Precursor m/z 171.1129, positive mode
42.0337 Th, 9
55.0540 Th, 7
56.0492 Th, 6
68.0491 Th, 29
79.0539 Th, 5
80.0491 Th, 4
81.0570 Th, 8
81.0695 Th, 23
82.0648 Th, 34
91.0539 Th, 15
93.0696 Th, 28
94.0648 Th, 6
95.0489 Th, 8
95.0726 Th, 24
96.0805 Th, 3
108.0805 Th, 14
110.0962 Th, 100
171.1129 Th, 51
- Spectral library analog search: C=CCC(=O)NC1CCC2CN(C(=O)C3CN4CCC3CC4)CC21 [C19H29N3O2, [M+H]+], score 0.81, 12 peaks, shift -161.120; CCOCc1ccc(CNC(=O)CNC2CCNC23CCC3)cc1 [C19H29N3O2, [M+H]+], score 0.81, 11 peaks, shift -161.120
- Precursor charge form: [M+H]+
- Theoretical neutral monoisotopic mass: 170.1055
- Possible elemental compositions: C8H14N2O2 (+0.6 ppm)
- Molecular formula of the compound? C8H14N2O2
- For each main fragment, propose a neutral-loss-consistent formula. 110.0962 C7H12N+; 95.0726 C6H9N+; 93.0696 C7H9+; 82.0648 C5H8N+; 68.0491 C4H6N+
- Neutral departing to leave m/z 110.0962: CH3NO2
- What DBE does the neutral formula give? 3
- Deduced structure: NC1(C(=O)O)CN2CCC1CC2
- Instrument: Orbitrap ID-X
- Energy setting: NCE 45
